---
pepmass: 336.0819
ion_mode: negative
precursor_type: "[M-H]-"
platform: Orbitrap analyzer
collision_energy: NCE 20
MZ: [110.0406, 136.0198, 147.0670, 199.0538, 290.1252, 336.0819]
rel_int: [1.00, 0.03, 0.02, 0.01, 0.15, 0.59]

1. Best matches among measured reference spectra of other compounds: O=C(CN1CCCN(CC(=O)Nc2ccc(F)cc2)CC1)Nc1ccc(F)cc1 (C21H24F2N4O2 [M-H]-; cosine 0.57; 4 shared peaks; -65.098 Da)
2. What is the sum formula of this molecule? C15H16FN3O3S
3. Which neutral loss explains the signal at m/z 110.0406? C9H10N2O3S
4. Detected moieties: amide; sulfonamide; benzene ring; pyridine; aryl fluoride
5. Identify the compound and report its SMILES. CN(C)S(=O)(=O)c1cccc(NC(=O)Cc2ccc(F)cn2)c1
